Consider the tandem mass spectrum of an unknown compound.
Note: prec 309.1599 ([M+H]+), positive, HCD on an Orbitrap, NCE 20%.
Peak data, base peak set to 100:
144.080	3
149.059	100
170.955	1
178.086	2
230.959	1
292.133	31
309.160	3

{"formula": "C19H20N2O2", "class": "Tryptamines and derivatives", "smiles": "c1ccc2c(CCNCc3ccc4c(c3)OCCO4)c[nH]c2c1", "name": "N-(2,3-dihydro-1,4-benzodioxin-6-ylmethyl)-2-(1H-indol-3-yl)ethanamine"}
